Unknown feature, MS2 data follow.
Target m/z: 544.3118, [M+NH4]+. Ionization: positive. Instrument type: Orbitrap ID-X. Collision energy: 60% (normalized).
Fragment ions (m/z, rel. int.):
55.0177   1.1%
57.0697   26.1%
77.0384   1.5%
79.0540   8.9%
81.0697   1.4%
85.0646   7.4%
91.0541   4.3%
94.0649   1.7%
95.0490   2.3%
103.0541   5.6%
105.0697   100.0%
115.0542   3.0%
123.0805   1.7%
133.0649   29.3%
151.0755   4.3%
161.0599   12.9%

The [M+NH4]+ assignment implies a neutral mass of 544.3118 - 18.0338 = 526.2780 Da.
Candidate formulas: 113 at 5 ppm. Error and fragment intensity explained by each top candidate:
C30H45Cl2FO2 -0.2 ppm, 100%
C22H39N8O5P -0.2 ppm, 100%
C27H42O10 +0.3 ppm, 100%
C28H46O5S2 -1.3 ppm, 100%
Coverage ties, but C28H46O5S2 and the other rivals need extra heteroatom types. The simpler C27H42O10 is right (+0.3 ppm; RDBE 7).
Assigned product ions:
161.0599 C10H9O2+, loss of C17H37NO8
133.0649 C9H9O+, loss of C18H37NO9
105.0697 C8H9+, loss of C19H37NO10
79.0540 C6H7+, loss of C21H39NO10
57.0697 C4H9+, loss of C23H37NO10; butyl cation
Compound: CC(=O)OC1CC2C(COC(=O)CC(C)C)=COC(OC(=O)CC(C)C)C2C1(O)COC(=O)CC(C)C; Formula: C27H42O10
